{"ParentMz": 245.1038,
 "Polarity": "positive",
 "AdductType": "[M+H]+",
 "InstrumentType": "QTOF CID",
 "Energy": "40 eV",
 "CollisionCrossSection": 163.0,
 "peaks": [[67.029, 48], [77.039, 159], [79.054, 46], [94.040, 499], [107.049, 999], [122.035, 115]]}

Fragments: 122.035 C5H4N3O+; 107.049 C7H7O+; 94.040 C4H4N3+; 79.054 C6H7+; 77.039 C6H5+
Formula: C12H12N4O2
Groups: amide, phenol, aniline nitrogen, benzene ring
Smiles: Nc1nccnc1C(=O)NCc1ccc(O)cc1
